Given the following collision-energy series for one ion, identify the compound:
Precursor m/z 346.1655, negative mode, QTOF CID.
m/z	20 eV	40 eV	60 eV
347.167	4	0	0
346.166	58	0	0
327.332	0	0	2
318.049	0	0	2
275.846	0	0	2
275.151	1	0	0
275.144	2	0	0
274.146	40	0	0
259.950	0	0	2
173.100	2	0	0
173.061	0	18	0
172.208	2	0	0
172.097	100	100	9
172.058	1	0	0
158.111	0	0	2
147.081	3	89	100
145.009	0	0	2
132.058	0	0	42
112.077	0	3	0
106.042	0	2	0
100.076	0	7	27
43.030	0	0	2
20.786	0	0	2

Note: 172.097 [C8H14NO3-] is the top peak at low CE, replaced by 147.081 [C10H11O-] once the energy is high.
ADDUCT: [M-H]-
FORMULA: C19H25NO5
SMILES: O=C(O)CCN(C(=O)CC1CCOc2ccccc21)C1CCOCC1
NAME: 3-[2-(3,4-dihydro-2H-1-benzopyran-4-yl)-N-(oxan-4-yl)acetamido]propanoic acid
